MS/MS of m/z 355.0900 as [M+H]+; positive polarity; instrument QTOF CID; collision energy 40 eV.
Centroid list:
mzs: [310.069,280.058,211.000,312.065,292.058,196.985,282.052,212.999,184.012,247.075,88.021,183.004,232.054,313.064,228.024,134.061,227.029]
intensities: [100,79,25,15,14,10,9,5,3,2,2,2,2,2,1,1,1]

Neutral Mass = 354.0820
Precursor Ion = C14H19N4O3S2+
Fragments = 310.069 C13H16N3O2S2+, 292.058 C13H14N3OS2+, 280.058 C12H14N3OS2+, 211.000 C8H7N2OS2+, 196.985 C7H5N2OS2+
Neutral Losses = CH3NO (formamide (or NH3 + CO)) to 310.069
Formula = C14H18N4O3S2
Rdbe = 8
Groups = amide; aniline nitrogen; thiophene; thiazole
Smiles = CN(C)c1nc2sc(C(=O)NC3(C(N)=O)CCOCC3)cc2s1
